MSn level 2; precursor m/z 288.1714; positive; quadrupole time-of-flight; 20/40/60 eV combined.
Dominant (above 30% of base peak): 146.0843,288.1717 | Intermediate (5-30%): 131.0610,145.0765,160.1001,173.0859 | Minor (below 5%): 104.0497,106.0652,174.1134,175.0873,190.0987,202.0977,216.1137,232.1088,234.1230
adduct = [M+H]+
formula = C16H21N3O2
smiles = Cc1nc2ccc(C(=O)N3CCOCCC3C)cc2n1C
